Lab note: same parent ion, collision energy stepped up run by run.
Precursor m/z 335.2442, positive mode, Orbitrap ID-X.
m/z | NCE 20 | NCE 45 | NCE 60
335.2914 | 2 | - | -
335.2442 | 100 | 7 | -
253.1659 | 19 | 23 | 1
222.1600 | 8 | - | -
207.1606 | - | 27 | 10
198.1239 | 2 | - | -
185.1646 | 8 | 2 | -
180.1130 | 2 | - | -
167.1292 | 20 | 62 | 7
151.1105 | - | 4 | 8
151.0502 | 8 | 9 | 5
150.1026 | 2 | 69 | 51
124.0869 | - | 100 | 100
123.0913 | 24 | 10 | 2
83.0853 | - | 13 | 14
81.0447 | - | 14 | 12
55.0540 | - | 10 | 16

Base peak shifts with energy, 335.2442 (C18H31N4O2+) first, then 124.0869 (C6H10N3+) at the top of the ramp.
1. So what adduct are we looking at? [M+H]+
2. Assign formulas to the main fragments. 253.1659 C12H21N4O2+, 207.1606 C11H19N4+, 167.1292 C8H15N4+, 150.1026 C8H12N3+, 124.0869 C6H10N3+, 83.0853 C6H11+, 55.0540 C4H7+
3. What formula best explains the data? C18H30N4O2
4. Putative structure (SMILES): CCC(OC1CCCCC1)C(=O)NC(C)c1nnc2n1CCCC2
